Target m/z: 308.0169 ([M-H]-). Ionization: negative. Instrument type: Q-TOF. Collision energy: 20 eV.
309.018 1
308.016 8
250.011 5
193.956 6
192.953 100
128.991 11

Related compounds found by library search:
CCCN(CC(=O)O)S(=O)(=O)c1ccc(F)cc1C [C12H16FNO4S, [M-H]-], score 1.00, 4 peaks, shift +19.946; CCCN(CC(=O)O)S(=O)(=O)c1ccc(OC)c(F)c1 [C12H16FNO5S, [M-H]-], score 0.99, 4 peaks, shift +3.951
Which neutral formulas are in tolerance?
C11H13ClFNO4S (+1.3 ppm), C17H5F2NO3 (+1.4 ppm), C15H7F4NS (+2.1 ppm), C11H6F2N5O2P (+4.7 ppm), C17H8FNO2S (-5.8 ppm); 75 CHNOPSFCl formulas within 10 ppm
Molecular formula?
C11H13ClFNO4S
RDBE:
5
Which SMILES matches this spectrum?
c1cc(S(=O)(=O)N(CCC)CC(=O)O)cc(Cl)c1F
